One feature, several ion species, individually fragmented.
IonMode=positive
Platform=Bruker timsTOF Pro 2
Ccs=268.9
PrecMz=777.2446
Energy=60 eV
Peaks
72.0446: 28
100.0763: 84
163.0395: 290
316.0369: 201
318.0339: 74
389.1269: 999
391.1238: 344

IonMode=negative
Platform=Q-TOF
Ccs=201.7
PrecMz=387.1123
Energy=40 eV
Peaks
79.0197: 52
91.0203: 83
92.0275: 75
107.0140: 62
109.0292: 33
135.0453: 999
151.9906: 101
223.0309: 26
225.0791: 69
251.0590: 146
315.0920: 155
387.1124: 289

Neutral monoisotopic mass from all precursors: 388.1187 from 777.2446 as [2M+H]+, 388.1196 from 387.1123 as [M-H]-.
FORMULA: C20H21ClN2O4
FRAGMENTS: from the [2M+H]+ precursor, 389.1269 C20H22ClN2O4+, 316.0369 C16H11ClNO4+, 163.0395 C9H7O3+, 100.0763 C5H10NO+
SMILES: CCN(CC)C(=O)c1ccc(NC(=O)c2cccc3c2OCCO3)cc1Cl
